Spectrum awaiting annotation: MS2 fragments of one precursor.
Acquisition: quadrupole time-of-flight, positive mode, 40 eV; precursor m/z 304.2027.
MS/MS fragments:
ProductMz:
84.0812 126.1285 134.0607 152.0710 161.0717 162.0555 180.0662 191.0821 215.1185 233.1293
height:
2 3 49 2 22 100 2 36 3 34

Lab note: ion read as [M+H]+, so M = 304.2027 - 1.0073 = 303.1954 Da.
10 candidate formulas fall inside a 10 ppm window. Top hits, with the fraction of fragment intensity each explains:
C10H25N9S +0.2 ppm, 70%
C17H25N3O2 +2.5 ppm, 99%
C12H26ClN7 +5.3 ppm, 99%
C10H22FN9O +7.5 ppm, 3%
Candidates C17H25N3O2 and C12H26ClN7 share identical fragment coverage; final call C17H25N3O2 (+2.5 ppm, RDBE 7).
Taking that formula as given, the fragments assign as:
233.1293 C13H17N2O2+, loss of pyrrolidine (C4H9N)
191.0821 C10H11N2O2+, loss of C7H15N
162.0555 C9H8NO2+, loss of C8H18N2
161.0717 C9H9N2O+, loss of C8H17NO
134.0607 C8H8NO+, loss of C9H18N2O
Fragment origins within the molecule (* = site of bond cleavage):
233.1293 *CC(C)CNC(=O)c1cc2c(cn1)OCCC2
191.0821 *CNC(=O)c1cc2c(cn1)OCCC2
162.0555 *C(=O)c1cc2c(cn1)OCCC2
134.0607 *c1cc2c(cn1)OCCC2
Compound: CC(CNC(=O)c1cc2c(cn1)OCCC2)CN1CCCC1; Formula: C17H25N3O2
